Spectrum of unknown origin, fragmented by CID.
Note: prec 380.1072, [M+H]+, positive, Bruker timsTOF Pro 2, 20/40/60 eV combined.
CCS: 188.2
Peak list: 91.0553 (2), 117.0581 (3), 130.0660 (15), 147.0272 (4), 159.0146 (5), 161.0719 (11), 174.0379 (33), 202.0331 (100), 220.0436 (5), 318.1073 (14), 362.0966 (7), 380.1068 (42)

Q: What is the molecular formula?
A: C20H17N3O3S
Q: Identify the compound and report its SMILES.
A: Cc1ccc(-c2nc(C(=O)Nc3ccccc3N3CCOC3=O)cs2)cc1
Q: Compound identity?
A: 2-(4-methylphenyl)-N-[2-(2-oxo-1,3-oxazolidin-3-yl)phenyl]-1,3-thiazole-4-carboxamide
